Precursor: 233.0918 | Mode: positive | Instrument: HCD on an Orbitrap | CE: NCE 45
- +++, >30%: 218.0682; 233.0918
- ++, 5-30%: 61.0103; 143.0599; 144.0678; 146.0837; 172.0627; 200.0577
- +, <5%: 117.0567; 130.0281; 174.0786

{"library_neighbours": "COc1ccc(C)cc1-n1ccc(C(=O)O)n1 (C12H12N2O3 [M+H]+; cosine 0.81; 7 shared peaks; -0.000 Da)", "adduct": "[M+H]+", "formula": "C12H12N2O3", "fragments": "218.0682 C11H10N2O3+, 200.0577 C11H8N2O2+, 172.0627 C10H8N2O+, 144.0678 C9H8N2+, 143.0599 C9H7N2+", "smiles": "N12CCCC1C(=O)Nc1cc(C(=O)O)ccc12"}
